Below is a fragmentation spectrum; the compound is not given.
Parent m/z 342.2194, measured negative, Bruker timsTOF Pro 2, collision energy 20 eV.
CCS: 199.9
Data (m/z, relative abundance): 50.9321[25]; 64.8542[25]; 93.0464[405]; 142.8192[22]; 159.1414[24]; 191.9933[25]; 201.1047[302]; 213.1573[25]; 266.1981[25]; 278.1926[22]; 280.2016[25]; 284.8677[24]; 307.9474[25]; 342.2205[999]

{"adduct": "[M-H]-", "formula": "C20H29N3O2", "smiles": "O=C(CC1CCCCC1)NC1CCC(C(=O)Nc2ccncc2)CC1"}
